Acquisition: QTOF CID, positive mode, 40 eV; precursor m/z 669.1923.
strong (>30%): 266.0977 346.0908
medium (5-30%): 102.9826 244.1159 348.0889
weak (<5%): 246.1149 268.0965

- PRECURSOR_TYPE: [2M+Na]+
- Assigned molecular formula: C16H21NO2S2
- What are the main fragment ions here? 346.0908 C16H21NNaO2S2+; 266.0977 C15H17NNaS+; 102.9826 CH4NaO2S+
- Canonical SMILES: CC(C)c1ccc(-c2csc(C(C)(C)S(C)(=O)=O)n2)cc1
